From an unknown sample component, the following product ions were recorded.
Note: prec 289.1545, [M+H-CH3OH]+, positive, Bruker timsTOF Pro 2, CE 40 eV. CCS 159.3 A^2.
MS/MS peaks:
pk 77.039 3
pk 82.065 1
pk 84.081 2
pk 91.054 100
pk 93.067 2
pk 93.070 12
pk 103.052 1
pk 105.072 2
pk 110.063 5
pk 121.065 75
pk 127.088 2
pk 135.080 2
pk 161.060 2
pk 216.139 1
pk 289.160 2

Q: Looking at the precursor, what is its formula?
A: C16H21N2O3+
Q: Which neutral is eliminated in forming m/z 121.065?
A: C8H12N2O2
Q: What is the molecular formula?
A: C17H24N2O4
Q: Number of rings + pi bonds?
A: 7
Q: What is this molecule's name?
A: 2-(methoxymethyl)-1-[3-(2-methoxyphenyl)propanoyl]pyrrolidine-2-carboxamide
Q: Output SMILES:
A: O=C(N)C1(COC)CCCN1C(=O)CCc1ccccc1OC
